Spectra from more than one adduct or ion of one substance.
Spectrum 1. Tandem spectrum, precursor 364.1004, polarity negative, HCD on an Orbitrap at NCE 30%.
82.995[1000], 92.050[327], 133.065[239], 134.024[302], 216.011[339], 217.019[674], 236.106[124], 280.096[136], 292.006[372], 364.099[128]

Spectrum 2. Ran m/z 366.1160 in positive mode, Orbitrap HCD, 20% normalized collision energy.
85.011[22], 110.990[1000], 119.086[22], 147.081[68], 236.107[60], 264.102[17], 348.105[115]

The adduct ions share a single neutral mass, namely 365.1077 from 364.1004 as [M-H]-; 365.1087 from 366.1160 as [M+H]+.
Deduce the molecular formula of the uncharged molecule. C21H19NO3S
What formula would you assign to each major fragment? from the [M+H]+ precursor, 348.105 C21H18NO2S+; 236.107 C16H14NO+; 147.081 C10H11O+; 110.990 C5H3OS+
Structure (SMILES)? Cc1ccc(C(=O)COc2cccc(NC(=O)c3cccs3)c2)cc1C
What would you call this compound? N-[3-[2-(3,4-dimethylphenyl)-2-oxoethoxy]phenyl]thiophene-2-carboxamide
